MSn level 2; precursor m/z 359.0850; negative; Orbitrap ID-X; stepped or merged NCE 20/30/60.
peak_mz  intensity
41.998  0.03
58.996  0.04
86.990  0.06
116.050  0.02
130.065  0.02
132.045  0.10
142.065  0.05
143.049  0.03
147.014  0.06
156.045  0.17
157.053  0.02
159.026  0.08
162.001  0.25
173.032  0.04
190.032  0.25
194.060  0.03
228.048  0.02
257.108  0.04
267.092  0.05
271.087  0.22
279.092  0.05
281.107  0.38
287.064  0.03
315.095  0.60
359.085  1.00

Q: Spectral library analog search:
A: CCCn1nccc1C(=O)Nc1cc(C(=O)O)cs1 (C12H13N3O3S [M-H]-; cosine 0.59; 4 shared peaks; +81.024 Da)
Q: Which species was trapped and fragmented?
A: [M-H]-
Q: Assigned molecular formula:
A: C21H16N2O2S
Q: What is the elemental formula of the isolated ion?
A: C21H15N2O2S-
Q: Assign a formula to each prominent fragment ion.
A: 315.095 C20H15N2S-; 281.107 C20H13N2-; 271.087 C18H11N2O-; 190.032 C10H8NOS-; 162.001 C8H4NOS-; 159.026 C10H7S-; 147.014 C8H5NS-; 132.045 C8H6NO-
Q: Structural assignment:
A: CC1SC2(C(=O)Nc3ccccc32)N(c2ccc3ccccc3c2)C1=O
